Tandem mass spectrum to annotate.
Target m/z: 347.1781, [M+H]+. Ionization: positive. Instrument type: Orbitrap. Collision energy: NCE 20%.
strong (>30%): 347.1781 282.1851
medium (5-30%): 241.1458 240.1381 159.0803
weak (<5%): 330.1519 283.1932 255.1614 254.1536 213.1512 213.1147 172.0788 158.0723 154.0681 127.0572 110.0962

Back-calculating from [M+H]+, 347.1781 - 1.0073 yields a neutral mass of 346.1708 Da.
Exam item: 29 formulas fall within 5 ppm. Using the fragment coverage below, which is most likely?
C19H26N2O2S -2.0 ppm, 100%
C10H28FN6O2PS -2.3 ppm, 94%
C19H23FN2O3 +4.5 ppm, 91%
Consensus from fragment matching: C19H26N2O2S (-2.0 ppm error, RDBE 8).
Explaining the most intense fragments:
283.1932 C19H25NO+, loss of H2NOS
282.1851 C19H24NO+, loss of H3NOS
241.1458 C16H19NO+, loss of C3H8NOS
240.1381 C16H18NO+, loss of C3H9NOS
159.0803 C11H11O+, loss of C8H16N2OS
Rough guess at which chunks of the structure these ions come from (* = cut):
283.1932 *CCCC1(C*)CCCN1C(=O)c1cccc(C2CCC2)c1
282.1851 *CCCC1(C*)CCCN1C(=O)c1cccc(C2CCC2)c1
159.0803 *C(=O)c1cccc(C2CCC2)c1
Answer: C19H26N2O2S, N=S1(=O)CCCC2(CCCN2C(=O)c2cccc(C3CCC3)c2)C1
